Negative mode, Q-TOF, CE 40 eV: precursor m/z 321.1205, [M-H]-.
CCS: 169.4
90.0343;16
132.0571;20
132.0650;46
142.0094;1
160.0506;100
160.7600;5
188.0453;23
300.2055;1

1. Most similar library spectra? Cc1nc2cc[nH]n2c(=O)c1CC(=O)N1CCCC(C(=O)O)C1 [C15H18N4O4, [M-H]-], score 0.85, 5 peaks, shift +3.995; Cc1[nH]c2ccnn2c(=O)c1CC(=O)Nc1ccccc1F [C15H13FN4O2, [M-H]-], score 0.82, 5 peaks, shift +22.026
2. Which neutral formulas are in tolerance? C14H18N4O5 (+0.2 ppm), C11H19FN4O6 (-3.4 ppm), C14H23FO5S (+8.5 ppm); 49 CHNOPSFCl formulas within 10 ppm
3. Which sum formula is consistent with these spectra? C14H18N4O5
4. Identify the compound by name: 2-[N-(2-methoxyethyl)-2-{5-methyl-7-oxo-4H,7H-pyrazolo[1,5-a]pyrimidin-6-yl}acetamido]acetic acid
5. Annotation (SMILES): COCCN(CC(=O)O)C(=O)Cc1c(C)[nH]c2ccnn2c1=O
